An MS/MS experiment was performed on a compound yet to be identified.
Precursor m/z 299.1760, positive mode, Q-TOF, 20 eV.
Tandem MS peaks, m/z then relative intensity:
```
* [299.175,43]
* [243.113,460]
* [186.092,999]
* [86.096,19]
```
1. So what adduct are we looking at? [M+H]+
2. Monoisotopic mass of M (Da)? 298.1681
3. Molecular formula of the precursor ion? C18H23N2O2+
4. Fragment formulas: 243.113 C14H15N2O2+; 186.092 C12H12NO+
5. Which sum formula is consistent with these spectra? C18H22N2O2
6. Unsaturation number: 9
7. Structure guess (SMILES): CC(C)(C)NCC(=O)Nc1ccccc1Oc1ccccc1
